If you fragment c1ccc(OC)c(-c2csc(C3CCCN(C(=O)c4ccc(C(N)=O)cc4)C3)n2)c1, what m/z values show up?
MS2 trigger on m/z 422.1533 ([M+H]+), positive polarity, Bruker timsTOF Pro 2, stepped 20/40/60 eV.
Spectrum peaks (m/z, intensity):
ABUNDANT (30-100%): [103.0182, 148.0398, 258.0955, 422.1543]
LESS ABUNDANT (5-30%): [120.0447, 150.0139, 242.0638, 243.0707]
LOW ABUNDANCE (0-5%): [165.0375, 228.0481, 260.0935, 405.1280]
